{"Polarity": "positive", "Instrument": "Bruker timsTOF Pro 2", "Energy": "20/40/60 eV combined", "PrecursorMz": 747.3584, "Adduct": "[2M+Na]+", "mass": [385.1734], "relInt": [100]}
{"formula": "C19H26N2O5", "precursor_ion": "C38H52N4NaO10+"}
